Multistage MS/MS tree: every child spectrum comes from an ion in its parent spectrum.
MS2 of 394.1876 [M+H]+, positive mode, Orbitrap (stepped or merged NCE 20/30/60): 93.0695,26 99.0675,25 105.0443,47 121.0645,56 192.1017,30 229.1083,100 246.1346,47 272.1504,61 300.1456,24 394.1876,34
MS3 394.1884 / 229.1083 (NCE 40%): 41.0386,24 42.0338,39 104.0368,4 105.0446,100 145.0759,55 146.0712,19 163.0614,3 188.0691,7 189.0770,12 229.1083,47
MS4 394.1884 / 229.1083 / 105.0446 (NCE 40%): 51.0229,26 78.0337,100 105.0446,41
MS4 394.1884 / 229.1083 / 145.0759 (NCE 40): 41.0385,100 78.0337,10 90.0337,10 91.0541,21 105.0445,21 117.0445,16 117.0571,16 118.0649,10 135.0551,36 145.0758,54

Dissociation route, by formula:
C21H24N5O3+, minus C9H11NO2 gives C12H13N4O+
Q: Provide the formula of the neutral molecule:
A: C21H23N5O3
Q: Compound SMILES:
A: CC(Oc1ccccc1)C(=O)NCCn1nc(-c2cccnc2)n(C2CC2)c1=O
